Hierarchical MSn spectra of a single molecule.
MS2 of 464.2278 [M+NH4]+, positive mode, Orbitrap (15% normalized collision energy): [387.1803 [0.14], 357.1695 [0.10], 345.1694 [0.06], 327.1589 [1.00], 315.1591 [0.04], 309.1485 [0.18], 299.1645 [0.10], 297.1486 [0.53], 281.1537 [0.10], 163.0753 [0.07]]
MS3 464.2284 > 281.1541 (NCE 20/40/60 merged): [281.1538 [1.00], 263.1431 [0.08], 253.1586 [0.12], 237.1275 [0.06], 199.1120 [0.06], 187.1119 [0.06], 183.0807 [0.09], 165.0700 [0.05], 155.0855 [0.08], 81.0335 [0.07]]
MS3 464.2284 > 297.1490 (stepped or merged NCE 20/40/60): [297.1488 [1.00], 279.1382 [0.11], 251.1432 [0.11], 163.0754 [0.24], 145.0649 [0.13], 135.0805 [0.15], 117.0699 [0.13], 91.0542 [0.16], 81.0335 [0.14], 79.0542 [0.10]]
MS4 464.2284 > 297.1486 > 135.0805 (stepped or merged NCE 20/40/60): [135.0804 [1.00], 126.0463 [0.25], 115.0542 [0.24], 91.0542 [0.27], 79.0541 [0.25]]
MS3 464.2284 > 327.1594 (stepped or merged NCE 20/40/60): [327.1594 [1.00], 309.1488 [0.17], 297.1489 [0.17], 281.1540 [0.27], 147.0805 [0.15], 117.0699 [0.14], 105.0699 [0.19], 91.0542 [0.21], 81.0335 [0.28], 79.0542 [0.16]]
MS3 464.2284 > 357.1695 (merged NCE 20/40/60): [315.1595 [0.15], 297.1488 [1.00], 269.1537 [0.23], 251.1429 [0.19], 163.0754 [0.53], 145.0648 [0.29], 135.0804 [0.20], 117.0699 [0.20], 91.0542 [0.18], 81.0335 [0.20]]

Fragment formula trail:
C24H34NO8+ -(C5H13NO6)-> C19H21O2+
C24H34NO8+ -(C5H13NO5)-> C19H21O3+ -(C10H10O2)-> C9H11O+
C24H34NO8+ -(C4H11NO4)-> C20H23O4+
C24H34NO8+ -(C3H9NO3)-> C21H25O5+
Best-fit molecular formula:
C24H30O8
Molecule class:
Carboxylic acids and derivatives / Dicarboxylic acids and derivatives
Natural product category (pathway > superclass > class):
Terpenoids / Diterpenoids
Assigned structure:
CC(=O)OCC12C(=O)CC(C)C3(CC(c4ccoc4)OC3OC(C)=O)C1CCCC21CO1
Name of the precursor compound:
Gnaphalidin
Known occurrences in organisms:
Teucrium gnaphalodes
